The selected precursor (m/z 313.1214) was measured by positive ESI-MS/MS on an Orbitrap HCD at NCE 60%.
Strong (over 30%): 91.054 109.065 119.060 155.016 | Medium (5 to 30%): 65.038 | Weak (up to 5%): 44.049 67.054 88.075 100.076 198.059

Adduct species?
[M+H]+
Best-fit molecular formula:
C14H20N2O4S
What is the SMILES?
Cc1ccc(S(=O)(=O)N(C)CC(=O)N2CCOCC2)cc1
